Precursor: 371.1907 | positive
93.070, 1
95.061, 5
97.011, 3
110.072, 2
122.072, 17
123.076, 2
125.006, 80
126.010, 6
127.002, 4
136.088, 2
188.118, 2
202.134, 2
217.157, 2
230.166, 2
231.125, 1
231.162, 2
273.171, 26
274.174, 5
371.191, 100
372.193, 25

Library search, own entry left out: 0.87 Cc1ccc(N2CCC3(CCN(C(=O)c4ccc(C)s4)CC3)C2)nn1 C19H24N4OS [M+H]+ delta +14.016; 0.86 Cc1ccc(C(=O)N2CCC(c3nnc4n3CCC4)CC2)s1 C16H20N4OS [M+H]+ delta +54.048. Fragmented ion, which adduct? [M+H]+. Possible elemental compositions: C20H26N4OS (+1.9 ppm), C18H31N2O2PS (-2.6 ppm), C17H32F2O2S2 (+6.1 ppm), C20H23FN4O2 (+7.9 ppm); 63 CHNOPSFCl formulas within 10 ppm. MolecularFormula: C20H26N4OS. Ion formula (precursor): C20H27N4OS+. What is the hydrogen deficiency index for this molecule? 10. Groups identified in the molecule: amide, piperidine, pyrrolidine, thiophene. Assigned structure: C1N(C(=O)c2ccc(C)s2)C(C)CC12CCN(c1ccc(C)nn1)CC2. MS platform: Bruker timsTOF Pro 2. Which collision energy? 20/40/60 eV combined. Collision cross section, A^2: 192.1.
